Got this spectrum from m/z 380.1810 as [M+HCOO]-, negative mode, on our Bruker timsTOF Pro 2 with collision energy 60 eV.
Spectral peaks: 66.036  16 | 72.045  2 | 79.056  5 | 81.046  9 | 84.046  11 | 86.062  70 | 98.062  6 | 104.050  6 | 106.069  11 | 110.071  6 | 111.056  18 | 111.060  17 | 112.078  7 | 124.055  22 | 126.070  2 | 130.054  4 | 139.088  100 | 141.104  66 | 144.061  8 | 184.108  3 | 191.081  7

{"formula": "C15H24F3N3O2", "smiles": "C1CCC(C(F)(F)F)CC1NC(=O)NC1CCN(C(=O)CC)C1"}
